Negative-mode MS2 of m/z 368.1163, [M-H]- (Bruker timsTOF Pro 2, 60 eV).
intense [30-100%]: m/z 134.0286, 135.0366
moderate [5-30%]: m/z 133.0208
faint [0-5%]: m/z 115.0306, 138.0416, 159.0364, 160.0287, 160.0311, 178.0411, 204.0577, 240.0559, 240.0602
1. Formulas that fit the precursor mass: C18H16FN5O3 (-0.4 ppm), C20H20ClN3O2 (-2.2 ppm), C11H22ClFN7O2P (-2.5 ppm), C13H22F2N3O5P (-8.0 ppm); 92 CHNOPSFCl formulas within 10 ppm
2. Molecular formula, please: C18H16FN5O3
3. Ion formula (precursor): C18H15FN5O3-
4. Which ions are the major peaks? 135.0366 C7H4FN2-; 134.0286 C7H3FN2-; 133.0208 C7H2FN2-
5. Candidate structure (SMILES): CNC(=O)c1ncoc1C1C2CC1N(C(=O)c1cc(F)cc3[nH]cnc13)C2
